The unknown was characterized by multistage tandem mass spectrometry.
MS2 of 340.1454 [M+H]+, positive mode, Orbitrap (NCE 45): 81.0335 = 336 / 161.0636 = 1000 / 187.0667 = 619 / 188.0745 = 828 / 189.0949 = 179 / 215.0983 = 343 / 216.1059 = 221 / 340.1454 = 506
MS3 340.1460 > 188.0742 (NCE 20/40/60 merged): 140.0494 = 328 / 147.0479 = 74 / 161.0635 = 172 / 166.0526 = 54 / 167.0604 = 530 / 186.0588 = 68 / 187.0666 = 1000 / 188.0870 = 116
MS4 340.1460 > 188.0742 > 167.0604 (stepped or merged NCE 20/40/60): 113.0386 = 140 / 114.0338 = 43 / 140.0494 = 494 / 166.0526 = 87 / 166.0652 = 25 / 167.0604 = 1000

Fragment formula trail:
C19H19FN3O2+ -(C8H10NO2)-> C11H9FN2+ -(FH2)-> C11H7N2+
- Assigned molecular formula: C19H18FN3O2
- What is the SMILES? O=C(NCc1ccco1)C1CCCN1c1ccnc2c(F)cccc12
- Any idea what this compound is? 1-(8-fluoroquinolin-4-yl)-N-[(furan-2-yl)methyl]pyrrolidine-2-carboxamide
